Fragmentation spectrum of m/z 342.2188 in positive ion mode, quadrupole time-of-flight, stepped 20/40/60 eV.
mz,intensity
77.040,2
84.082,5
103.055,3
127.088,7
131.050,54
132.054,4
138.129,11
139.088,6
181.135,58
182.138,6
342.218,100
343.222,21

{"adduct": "[M+H]+", "formula": "C20H27N3O2", "smiles": "CN(Cc1cc2ccccc2o1)C(=O)NC1CCN(CC2CC2)CC1", "name": "3-[(1-benzofuran-2-yl)methyl]-1-[1-(cyclopropylmethyl)piperidin-4-yl]-3-methylurea"}
